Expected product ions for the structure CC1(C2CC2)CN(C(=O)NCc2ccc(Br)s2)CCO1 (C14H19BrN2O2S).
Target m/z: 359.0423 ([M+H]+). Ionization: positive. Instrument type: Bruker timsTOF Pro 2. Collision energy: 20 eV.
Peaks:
111.056, 30 / 129.066, 41 / 142.124, 898 / 167.120, 25 / 168.103, 158 / 174.922, 999 / 197.130, 138 / 359.043, 418
